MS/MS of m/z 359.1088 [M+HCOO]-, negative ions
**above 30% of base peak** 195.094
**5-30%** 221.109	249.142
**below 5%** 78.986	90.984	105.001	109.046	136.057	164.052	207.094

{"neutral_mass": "314.1100", "candidate_formulas": "C14H19FN2O3S (+1.8 ppm), C9H14F4N6O2 (-2.7 ppm), C10H18N8S2 (+3.2 ppm), C8H20Cl2N8O (-9.9 ppm); 52 CHNOPSFCl formulas within 10 ppm", "formula": "C14H19FN2O3S", "fragments": "249.142 C14H18FN2O-, 221.109 C12H14FN2O-, 195.094 C10H12FN2O-, 136.057 C8H7FN-, 109.046 C7H6F-, 78.986 CH3O2S-", "smiles": "Cc1ccc(CNC(=O)CN2CCS(=O)(=O)CC2)cc1F", "instrument": "Bruker timsTOF Pro 2", "collision_energy": "40 eV", "ccs": "181.0"}
